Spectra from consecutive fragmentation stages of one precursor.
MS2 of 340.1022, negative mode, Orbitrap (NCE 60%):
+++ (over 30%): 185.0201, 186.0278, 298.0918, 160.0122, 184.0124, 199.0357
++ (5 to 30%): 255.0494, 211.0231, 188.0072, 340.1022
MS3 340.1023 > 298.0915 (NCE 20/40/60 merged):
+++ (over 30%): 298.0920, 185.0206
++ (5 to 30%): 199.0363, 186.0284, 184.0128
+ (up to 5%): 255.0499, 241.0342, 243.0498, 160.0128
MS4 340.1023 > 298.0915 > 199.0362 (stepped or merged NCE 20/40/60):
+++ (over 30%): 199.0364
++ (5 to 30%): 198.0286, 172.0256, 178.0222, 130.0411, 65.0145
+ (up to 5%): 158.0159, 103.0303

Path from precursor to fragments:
C14H13F3N5O2- -(C2H2O)-> C12H11F3N5O-
{"adduct": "[M-H]-", "formula": "C14H14F3N5O2", "smiles": "CC(=O)N1CCN(C(=O)c2cncc3[nH]c(C(F)(F)F)nc23)CC1"}
